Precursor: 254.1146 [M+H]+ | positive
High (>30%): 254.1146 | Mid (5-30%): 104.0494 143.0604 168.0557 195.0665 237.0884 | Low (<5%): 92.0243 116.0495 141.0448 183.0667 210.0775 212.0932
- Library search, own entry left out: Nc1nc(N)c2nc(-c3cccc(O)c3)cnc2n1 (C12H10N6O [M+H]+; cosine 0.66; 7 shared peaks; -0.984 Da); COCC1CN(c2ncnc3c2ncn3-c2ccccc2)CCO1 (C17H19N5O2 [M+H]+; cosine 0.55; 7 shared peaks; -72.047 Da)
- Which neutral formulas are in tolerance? C8H16FN3O5 (-0.3 ppm), C12H11N7 (-1.1 ppm), C11H15N3O4 (+4.2 ppm); 8 CHNOPSFCl formulas within 5 ppm
- Formula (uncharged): C12H11N7
- Major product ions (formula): 237.0884 C12H9N6+
- Can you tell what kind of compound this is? Pteridines and derivatives
- In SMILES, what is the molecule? Nc1nc(N)c2nc(-c3ccccc3)c(N)nc2n1
- Proper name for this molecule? triamterene
- MS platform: Orbitrap ID-X
- Energy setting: merged NCE 20/60
